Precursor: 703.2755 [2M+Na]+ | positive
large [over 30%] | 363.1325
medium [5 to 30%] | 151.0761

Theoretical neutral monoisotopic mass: 340.1423. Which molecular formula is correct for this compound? C19H20N2O4. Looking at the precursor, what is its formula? C38H40N4NaO8+. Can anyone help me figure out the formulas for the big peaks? 363.1325 C19H20N2NaO4+, 151.0761 C9H11O2+. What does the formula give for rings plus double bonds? 11. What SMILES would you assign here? COc1ccc(CN(C)C(=O)COc2ccccc2C#N)c(OC)c1. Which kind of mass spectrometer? Bruker timsTOF Pro 2. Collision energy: stepped 20/40/60 eV. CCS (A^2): 264.5.
